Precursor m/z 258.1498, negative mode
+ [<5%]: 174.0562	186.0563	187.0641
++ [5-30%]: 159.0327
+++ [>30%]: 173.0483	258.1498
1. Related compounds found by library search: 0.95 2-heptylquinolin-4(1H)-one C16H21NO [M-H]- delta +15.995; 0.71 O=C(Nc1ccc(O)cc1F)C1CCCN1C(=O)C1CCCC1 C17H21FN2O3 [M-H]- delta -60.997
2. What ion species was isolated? [M-H]-
3. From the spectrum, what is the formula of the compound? C16H21NO2
4. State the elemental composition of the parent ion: C16H20NO2-
5. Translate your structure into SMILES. CCCCCCCc1[nH]c2ccccc2c(=O)c1O
6. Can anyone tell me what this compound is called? 2-HEPTYL-3-HYDROXY-4-QUINOLONE
7. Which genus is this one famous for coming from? Pseudomonas
8. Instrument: Orbitrap ID-X
9. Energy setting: NCE 20/60 merged
